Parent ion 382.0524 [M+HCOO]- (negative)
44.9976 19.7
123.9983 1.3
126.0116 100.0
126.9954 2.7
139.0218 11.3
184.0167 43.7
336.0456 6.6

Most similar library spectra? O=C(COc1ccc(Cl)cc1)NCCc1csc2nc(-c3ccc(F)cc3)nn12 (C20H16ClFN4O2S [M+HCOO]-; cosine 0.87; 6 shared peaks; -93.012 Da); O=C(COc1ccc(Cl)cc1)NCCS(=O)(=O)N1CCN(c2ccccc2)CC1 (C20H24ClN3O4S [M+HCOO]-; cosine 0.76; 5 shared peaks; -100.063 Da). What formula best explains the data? C16H16ClNO3S. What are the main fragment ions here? 336.0456 C16H15ClNO3S-; 184.0167 C8H7ClNO2-; 139.0218 C7H7OS-. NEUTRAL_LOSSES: CH2O2 (formic acid from the adduct) to 336.0456. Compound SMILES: CC(=O)c1ccc(CCNC(=O)COc2ccc(Cl)cc2)s1. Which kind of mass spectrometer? Orbitrap ID-X, MSn scans merged into one pseudo-MS2. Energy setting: NCE 15/20/40/60 merged.
